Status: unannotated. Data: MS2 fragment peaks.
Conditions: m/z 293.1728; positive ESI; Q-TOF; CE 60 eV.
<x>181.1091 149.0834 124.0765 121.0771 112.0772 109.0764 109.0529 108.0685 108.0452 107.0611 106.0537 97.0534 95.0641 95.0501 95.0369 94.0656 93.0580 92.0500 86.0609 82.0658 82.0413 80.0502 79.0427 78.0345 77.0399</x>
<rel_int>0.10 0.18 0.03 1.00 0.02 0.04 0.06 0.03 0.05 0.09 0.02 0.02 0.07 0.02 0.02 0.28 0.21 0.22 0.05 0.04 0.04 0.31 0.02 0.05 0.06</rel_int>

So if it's [M+H]+, the molecule itself is 293.1728 - 1.0073 = 292.1655 Da.
Within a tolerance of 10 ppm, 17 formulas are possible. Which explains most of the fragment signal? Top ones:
C10H21FN6O3 -1.3 ppm, 42%
C13H20N6O2 +2.6 ppm, 98%
C11H25N4O3P -3.1 ppm, 42%
C8H18F2N10 -9.8 ppm, 88%
Assigning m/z 86.0609 as C4H8NO+ works for C13H20N6O2; the same peak has no subformula in C8H18F2N10.
Record: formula C13H20N6O2; mass accuracy +2.6 ppm; RDBE 7; chosen by fragment support.
Proposed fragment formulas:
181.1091 C8H13N4O+, loss of C5H8N2O
149.0834 C7H9N4+, loss of C6H12N2O2
109.0529 C4H5N4+, loss of C9H16N2O2
107.0611 C6H7N2+, loss of C7H14N4O2
94.0656 C6H8N+, loss of C7H13N5O2
93.0580 C6H7N+, loss of C7H14N5O2
92.0500 C6H6N+, loss of C7H15N5O2
80.0502 C5H6N+, loss of C8H15N5O2
78.0345 C5H4N+, loss of C8H17N5O2
Substructure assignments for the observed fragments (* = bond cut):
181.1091 *CN1CC(OC)C(c2c[nH]nn2)C1
149.0834 *CN1CC(*)C(c2c[nH]nn2)C1
The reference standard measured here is 5-{[(3S,4S)-3-methoxy-4-(1H-1,2,3-triazol-4-yl)pyrrolidin-1-yl]methyl}-3-(propan-2-yl)-1,2,4-oxadiazole, C13H20N6O2, COC1CN(Cc2nc(C(C)C)no2)CC1c1c[nH]nn1.
